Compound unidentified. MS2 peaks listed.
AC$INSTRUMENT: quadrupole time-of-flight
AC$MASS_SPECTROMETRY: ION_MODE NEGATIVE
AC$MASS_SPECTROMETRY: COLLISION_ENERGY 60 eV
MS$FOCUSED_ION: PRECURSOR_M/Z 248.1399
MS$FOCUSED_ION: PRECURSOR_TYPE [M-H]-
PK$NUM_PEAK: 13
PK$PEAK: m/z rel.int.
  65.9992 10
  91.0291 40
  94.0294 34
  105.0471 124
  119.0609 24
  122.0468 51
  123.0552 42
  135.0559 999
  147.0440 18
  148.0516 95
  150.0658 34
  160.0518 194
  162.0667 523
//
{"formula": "C13H19N3O2", "smiles": "Cc1nc(O)c2c(n1)CN(CC(O)C1CCC1)C2"}
